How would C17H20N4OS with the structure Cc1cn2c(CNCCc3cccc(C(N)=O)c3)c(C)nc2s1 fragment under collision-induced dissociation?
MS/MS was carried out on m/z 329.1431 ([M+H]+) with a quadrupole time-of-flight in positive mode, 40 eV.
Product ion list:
**abundant (> 30 %)** 153.049 [C7H9N2S+], 165.049 [C8H9N2S+]
**less abundant (5–30 %)** 160.076 [C10H10NO+]
**low abundance (≤ 5 %)** 105.070 [C8H9+], 109.076, 131.050 [C9H7O+], 148.076 [C9H10NO+], 179.028, 312.116 [C17H18N3OS+]
CCS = 164.8
